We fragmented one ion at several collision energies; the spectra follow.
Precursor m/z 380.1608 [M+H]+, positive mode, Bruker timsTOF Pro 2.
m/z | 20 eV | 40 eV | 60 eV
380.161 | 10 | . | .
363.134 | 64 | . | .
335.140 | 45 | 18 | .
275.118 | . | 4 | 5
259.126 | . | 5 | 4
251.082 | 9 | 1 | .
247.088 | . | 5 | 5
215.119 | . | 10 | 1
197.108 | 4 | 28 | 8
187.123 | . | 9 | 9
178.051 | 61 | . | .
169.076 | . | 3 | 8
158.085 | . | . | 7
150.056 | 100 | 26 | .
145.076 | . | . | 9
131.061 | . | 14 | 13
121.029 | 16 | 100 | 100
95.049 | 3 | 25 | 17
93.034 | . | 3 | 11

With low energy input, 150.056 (C8H8NO2+) is the prominent product ion; with high energy input, 121.029 (C7H5O2+) is.
Question: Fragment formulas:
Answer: 363.134 C21H19N2O4+, 335.140 C20H19N2O3+, 197.108 C13H13N2+, 178.051 C9H8NO3+, 150.056 C8H8NO2+, 131.061 C8H7N2+, 121.029 C7H5O2+, 95.049 C6H7O+
Question: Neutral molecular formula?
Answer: C21H21N3O4
Question: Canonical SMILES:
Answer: NC(=O)c1ccccc1OCC(=O)N1c2ccccc2NC(=O)C12CCCC2
